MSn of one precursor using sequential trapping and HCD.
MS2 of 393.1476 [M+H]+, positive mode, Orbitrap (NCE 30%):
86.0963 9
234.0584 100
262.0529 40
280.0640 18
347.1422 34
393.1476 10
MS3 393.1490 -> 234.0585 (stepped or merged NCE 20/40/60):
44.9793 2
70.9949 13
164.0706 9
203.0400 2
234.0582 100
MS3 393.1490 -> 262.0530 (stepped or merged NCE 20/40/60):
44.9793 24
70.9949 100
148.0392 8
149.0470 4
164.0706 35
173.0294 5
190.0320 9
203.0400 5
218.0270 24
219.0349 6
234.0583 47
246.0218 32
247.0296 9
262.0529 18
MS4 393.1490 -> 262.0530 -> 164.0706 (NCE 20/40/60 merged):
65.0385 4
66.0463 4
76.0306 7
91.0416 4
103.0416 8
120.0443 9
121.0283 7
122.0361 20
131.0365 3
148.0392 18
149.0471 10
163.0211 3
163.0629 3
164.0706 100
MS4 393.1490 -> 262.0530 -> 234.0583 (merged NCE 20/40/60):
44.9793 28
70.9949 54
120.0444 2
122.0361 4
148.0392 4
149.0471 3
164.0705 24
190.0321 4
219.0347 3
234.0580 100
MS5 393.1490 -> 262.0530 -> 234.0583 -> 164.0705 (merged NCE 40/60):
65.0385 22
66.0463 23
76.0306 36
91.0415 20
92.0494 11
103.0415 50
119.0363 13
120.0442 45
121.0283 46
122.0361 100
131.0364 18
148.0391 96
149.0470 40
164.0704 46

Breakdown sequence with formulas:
C19H25N2O5S+ -(C7H13NO3)-> C12H12NO2S+
C19H25N2O5S+ -(C6H13NO2)-> C13H12NO3S+ -(CO)-> C12H12NO2S+
Formula: C19H24N2O5S
Smiles: COc1cccc(-c2nc(CC(=O)NC(CC(C)C)C(=O)O)cs2)c1OC
